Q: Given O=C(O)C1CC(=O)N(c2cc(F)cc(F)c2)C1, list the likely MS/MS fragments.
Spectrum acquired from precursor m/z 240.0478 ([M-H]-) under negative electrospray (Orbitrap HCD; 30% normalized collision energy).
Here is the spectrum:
55.0185 <7> 67.0185 <8> 99.0084 <100> 128.0314 <47>
154.0106 <10> 196.0575 <86> 210.0367 <6> 240.0477 <3>
